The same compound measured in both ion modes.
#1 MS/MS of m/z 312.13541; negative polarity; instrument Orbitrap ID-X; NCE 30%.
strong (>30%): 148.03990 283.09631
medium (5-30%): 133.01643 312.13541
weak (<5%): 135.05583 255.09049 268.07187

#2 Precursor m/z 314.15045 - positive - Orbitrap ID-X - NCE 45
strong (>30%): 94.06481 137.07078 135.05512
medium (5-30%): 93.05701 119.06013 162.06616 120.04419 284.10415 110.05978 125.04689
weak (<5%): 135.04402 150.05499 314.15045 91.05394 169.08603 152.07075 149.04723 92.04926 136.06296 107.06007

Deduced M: 313.1427 from 312.13541 as [M-H]-; 313.1432 from 314.15045 as [M+H]+.
What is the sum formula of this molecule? C17H19N3O3
MS2 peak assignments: from the [M+H]+ precursor, 137.07078 C7H9N2O+; 135.05512 C7H7N2O+; 119.06013 C7H7N2+; 94.06481 C6H8N+; 93.05701 C6H7N+
Compound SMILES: C(C)Oc1ccc(C=NNC(=O)c2ccc(C)nc2)cc1OC
